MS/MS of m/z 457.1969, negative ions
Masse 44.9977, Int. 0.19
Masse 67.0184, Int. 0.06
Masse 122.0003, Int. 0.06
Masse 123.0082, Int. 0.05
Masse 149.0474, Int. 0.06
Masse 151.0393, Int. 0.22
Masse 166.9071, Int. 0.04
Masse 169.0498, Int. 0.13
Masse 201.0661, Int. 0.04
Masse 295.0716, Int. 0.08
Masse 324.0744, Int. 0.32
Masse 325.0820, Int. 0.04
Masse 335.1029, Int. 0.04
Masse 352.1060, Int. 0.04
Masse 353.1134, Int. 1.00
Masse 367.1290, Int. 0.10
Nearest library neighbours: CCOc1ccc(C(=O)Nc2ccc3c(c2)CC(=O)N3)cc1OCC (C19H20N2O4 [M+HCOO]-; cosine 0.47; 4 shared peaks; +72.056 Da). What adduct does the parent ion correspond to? [M+HCOO]-. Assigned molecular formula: C23H28N2O5. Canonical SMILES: C(C)Oc1c(OCC)cc(C(=O)Nc2cccc(N3CCCC3=O)c2)cc1OCC. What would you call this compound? 3,4,5-triethoxy-N-[3-(2-oxopyrrolidin-1-yl)phenyl]benzamide. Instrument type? Orbitrap ID-X. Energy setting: NCE 60.
